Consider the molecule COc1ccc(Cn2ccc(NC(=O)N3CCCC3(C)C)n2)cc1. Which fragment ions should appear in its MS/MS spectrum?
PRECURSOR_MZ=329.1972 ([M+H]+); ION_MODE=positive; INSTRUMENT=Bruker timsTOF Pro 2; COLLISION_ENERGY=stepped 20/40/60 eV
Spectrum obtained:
77.039 6 C6H5+
78.047 4 C6H6+
91.055 5 C7H7+
121.066 100 C8H9O+
329.198 9 C18H25N4O2+
CCS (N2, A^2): 184.6
